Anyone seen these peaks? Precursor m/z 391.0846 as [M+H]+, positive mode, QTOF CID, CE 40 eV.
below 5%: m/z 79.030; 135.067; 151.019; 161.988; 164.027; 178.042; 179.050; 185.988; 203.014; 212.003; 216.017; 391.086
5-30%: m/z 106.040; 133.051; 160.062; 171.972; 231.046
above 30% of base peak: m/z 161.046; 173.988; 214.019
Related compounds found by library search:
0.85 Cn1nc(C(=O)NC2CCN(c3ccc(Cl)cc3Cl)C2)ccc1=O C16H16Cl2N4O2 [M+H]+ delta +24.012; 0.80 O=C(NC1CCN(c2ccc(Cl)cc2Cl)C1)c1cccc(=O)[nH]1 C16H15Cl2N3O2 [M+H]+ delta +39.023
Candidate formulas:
C17H16Cl2N6O (+2.7 ppm), C11H21F2N4O3PS2 (+3.2 ppm), C9H16F6N4O4S (-6.0 ppm), C11H15ClN8O6 (-7.7 ppm), C11H18F3N4O4PS (+8.9 ppm); 204 CHNOPSFCl formulas within 10 ppm
Neutral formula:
C17H16Cl2N6O
Molecule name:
N-[1-(2,4-dichlorophenyl)pyrrolidin-3-yl]-2-{[1,2,4]triazolo[1,5-a]pyrimidin-2-yl}acetamide
Give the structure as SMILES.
O=C(Cc1nc2ncccn2n1)NC1CCN(c2ccc(Cl)cc2Cl)C1
